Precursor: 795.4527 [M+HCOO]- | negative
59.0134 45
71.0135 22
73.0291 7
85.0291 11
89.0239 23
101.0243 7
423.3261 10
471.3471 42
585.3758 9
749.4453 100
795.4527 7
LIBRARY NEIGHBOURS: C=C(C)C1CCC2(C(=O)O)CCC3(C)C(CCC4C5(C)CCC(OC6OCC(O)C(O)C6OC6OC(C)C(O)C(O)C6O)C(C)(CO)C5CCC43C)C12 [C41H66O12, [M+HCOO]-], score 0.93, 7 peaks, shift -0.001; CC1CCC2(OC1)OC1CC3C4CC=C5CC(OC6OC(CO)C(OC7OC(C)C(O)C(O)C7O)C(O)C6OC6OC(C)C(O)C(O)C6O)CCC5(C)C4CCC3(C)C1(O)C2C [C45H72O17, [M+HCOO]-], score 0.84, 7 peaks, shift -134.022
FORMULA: C41H66O12
FRAGMENTS: 749.4453 C41H65O12-; 471.3471 C30H47O4-; 423.3261 C29H43O2-; 101.0243 C4H5O3-; 89.0239 C3H5O3-; 85.0291 C4H5O2-; 71.0135 C3H3O2-; 59.0134 C2H3O2-
RDBE: 9
CLASS: Prenol lipids / Triterpenoids
NP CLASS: Terpenoids; Triterpenoids; Oleanane triterpenoids
SMILES: CC1OC(OC2C(OC3CCC4(C)C(CCC5(C)C4CC=C4C6CC(C)(C)CCC6(C(=O)O)CCC45C)C3(C)CO)OCC(O)C2O)C(O)C(O)C1O
NAME: alpha-Hederin
REPORTED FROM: Hedera helix, Kalopanax septemlobus, among others
INSTRUMENT: Orbitrap ID-X
COLLISION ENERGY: NCE 15/20/60 merged
